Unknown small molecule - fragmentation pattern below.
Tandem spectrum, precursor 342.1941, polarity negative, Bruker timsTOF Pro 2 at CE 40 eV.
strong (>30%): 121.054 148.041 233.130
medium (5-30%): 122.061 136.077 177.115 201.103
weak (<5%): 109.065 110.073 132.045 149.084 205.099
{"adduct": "[M-H]-", "formula": "C18H25N5O2", "groups": "amide; methoxy; tertiary amine; benzene ring; pyrrolidine", "smiles": "CCc1nc(CN2CCCC2C(=O)Nc2cc(C)ccc2OC)n[nH]1"}
